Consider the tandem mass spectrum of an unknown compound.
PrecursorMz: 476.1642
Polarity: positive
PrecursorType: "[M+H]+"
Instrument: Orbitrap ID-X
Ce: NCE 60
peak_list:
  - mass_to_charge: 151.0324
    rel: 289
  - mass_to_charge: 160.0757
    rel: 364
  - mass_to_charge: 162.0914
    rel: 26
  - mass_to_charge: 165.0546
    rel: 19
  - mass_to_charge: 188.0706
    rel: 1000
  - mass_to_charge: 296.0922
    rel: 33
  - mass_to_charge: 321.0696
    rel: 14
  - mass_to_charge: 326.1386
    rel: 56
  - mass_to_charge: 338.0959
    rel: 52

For [M+H]+ the neutral molecule weighs 476.1642 - 1.0073 = 475.1569.
148 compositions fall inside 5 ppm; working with C26H25N3O4S (+0.7 ppm; RDBE 16).
Breaking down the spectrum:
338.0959 C18H16N3O2S+, loss of C8H10O2
326.1386 C19H20NO4+, loss of C7H6N2S
296.0922 C17H14NO4+, loss of C9H12N2S
188.0706 C11H10NO2+, loss of C15H16N2O2S
160.0757 C10H10NO+, loss of C16H16N2O3S
151.0324 C7H7N2S+, loss of C19H19NO4
Name: N-(1,3-BENZOTHIAZOL-2-YL)-4-(2,4-DIMETHOXYPHENYL)-2-METHYL-5-OXO-1,4,5,6,7,8-HEXAHYDROQUINOLINE-3-CARBOXAMIDE; Formula: C26H25N3O4S; SMILES: COc1ccc(C2C(C(=O)Nc3nc4ccccc4s3)=C(C)NC3=C2C(=O)CCC3)c(OC)c1
